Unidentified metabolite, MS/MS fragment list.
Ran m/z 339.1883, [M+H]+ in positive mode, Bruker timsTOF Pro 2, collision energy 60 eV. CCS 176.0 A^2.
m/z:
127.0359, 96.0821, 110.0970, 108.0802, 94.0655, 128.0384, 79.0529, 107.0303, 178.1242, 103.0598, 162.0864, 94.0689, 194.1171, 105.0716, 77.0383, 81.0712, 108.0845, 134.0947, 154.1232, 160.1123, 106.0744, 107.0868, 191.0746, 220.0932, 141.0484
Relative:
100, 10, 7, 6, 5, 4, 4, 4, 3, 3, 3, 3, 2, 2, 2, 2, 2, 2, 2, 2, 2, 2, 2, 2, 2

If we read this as [M+H]+, the neutral should be 339.1883 - 1.0073 = 338.1810 Da.
Even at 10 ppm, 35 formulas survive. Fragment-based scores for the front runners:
C11H24F2N8S -0.7 ppm, 76%
C18H24F2N2O2 +1.3 ppm, 82%
C13H22N8O3 -1.4 ppm, 79%
C11H21F3N8O +5.9 ppm, 84%
C14H20F2N8 +9.2 ppm, 79%
While C18H24F2N2O2 and C11H21F3N8O explain an equal share of the peaks, the assignment goes to C18H24F2N2O2 (+1.3 ppm, RDBE 7).
Can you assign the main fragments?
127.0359 C7H5F2+, loss of C11H20N2O2
110.0970 C7H12N+, loss of C11H13F2NO2
108.0802 C7H10N+, loss of C11H15F2NO2
96.0821 C6H10N+, loss of C12H15F2NO2
94.0655 C6H8N+, loss of C12H17F2NO2
79.0529 C6H7+, loss of C12H18F2N2O2
Product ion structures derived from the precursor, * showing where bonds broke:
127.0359 *Cc1cc(F)ccc1F
110.0970 *C(*)C1CCN(C)CC1
108.0802 *C(*)C1CCN(C)CC1
96.0821 *C1CCN(C)CC1
Output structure CN1CCC(C2OCCC2C(=O)NCc2cc(F)ccc2F)CC1, formula C18H24F2N2O2.
